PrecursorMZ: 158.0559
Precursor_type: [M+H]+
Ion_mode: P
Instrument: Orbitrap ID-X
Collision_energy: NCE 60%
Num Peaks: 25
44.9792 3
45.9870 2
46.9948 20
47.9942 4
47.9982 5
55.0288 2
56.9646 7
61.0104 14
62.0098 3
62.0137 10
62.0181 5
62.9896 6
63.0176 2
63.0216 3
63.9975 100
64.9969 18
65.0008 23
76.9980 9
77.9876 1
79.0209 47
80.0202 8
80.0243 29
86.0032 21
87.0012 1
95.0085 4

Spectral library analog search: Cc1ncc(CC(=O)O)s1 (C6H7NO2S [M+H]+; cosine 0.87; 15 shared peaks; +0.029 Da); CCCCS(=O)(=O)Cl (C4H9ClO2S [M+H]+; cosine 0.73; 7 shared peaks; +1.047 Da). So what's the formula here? C5H7N3O3. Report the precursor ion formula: C5H8N3O3+.
